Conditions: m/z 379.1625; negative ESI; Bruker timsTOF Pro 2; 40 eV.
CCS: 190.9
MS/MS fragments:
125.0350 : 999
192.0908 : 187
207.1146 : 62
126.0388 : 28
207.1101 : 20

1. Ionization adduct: [M+HCOO]-
2. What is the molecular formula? C16H22N4O4
3. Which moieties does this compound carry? amide; urea; piperazine; furan
4. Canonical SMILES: Cc1cc(C(=O)N2CCN(C(=O)C3(NC(N)=O)CC3)CC2)c(C)o1
5. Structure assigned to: {1-[4-(2,5-dimethylfuran-3-carbonyl)piperazine-1-carbonyl]cyclopropyl}urea
